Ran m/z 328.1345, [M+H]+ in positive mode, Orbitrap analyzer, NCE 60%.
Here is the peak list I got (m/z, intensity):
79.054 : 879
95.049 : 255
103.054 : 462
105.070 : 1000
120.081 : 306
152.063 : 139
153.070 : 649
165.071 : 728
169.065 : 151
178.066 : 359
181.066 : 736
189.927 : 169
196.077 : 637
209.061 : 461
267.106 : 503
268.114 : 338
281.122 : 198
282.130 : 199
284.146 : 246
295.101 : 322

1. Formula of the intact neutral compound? C22H17NO2
2. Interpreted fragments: 267.106 C20H13N+; 196.077 C13H10NO+; 178.066 C13H8N+; 105.070 C8H9+; 103.054 C8H7+
3. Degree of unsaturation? 15
4. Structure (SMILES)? Cc1ccc(-n2c(=O)c3ccccc3c3ccccc3c2=O)c(C)c1
5. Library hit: 6-(2,4-dimethylphenyl)-5H-dibenzo[c,e]azepine-5,7(6H)-dione
